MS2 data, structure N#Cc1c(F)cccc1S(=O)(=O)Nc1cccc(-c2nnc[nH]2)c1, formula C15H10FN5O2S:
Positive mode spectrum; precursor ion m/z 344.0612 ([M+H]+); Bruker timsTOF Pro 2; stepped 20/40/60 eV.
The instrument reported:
<mz>92.050</mz><i>0.03</i> <mz>105.045</mz><i>0.03</i> <mz>106.053</mz><i>0.03</i>
<mz>119.061</mz><i>0.03</i> <mz>131.061</mz><i>0.03</i> <mz>132.062</mz><i>0.09</i>
<mz>133.064</mz><i>0.54</i> <mz>159.067</mz><i>0.09</i>(C8H7N4+) <mz>160.075</mz><i>0.68</i>
<mz>212.075</mz><i>0.05</i> <mz>224.075</mz><i>0.02</i> <mz>252.094</mz><i>0.02</i>
<mz>344.062</mz><i>1.00</i>(C15H11FN5O2S+)
